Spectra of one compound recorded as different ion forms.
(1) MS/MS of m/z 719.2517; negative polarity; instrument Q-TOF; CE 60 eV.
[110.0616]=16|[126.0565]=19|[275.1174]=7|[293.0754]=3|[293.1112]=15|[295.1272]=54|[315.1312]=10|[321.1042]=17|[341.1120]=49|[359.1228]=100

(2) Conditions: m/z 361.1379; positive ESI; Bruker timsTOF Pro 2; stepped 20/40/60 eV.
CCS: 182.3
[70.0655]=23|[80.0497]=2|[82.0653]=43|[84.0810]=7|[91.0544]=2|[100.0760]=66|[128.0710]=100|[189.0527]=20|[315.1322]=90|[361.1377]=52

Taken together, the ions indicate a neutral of 360.1295 from 719.2517 as [2M-H]-, 360.1306 from 361.1379 as [M+H]+.
{"formula": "C16H19F3N2O4", "fragments": "from the [2M-H]- precursor, 359.1228 C16H18F3N2O4-; 341.1120 C16H16F3N2O3-; 126.0565 C6H8NO2-; 110.0616 C6H8NO-", "smiles": "O=C(CN1CCCC1C(=O)O)NCc1cccc(OCC(F)(F)F)c1"}
